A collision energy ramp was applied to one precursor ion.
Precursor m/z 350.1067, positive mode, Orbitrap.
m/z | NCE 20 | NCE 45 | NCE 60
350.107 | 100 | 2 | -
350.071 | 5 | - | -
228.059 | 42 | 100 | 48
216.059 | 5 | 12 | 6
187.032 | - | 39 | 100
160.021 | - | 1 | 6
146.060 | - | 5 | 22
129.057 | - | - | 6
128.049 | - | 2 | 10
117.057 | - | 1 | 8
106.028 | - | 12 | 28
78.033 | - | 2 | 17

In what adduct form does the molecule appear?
[M+H]+
Annotated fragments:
228.059 C12H10N3S+; 216.059 C11H10N3S+; 106.028 C6H4NO+; 78.033 C5H4N+
From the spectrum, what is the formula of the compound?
C18H15N5OS
Compound:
N-({2-METHYL-6-PHENYLIMIDAZO[2,1-B][1,3,4]THIADIAZOL-5-YL}METHYL)PYRIDINE-3-CARBOXAMIDE
Molecular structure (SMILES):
Cc1nn2c(CNC(=O)c3cccnc3)c(-c3ccccc3)nc2s1
